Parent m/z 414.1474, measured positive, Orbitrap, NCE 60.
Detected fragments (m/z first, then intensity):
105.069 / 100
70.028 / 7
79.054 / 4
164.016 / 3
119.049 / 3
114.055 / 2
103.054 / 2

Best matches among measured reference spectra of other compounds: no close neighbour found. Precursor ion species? [M+H]+. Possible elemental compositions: C13H24F5N3O4S (-1.6 ppm), C12H27Cl2F2N5O4 (-1.7 ppm), C21H23N3O4S (-1.9 ppm); 83 CHNOPSFCl formulas within 5 ppm. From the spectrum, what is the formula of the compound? C21H23N3O4S. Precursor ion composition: C21H24N3O4S+. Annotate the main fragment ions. 164.016 C8H6NOS+; 105.069 C8H9+; 79.054 C6H7+; 70.028 C3H4NO+. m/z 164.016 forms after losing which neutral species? C13H18N2O3. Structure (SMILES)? Cc1cccc(CN2N=C(C(=O)N3CCOCC3)S(=O)(=O)c3ccc(C)cc32)c1.
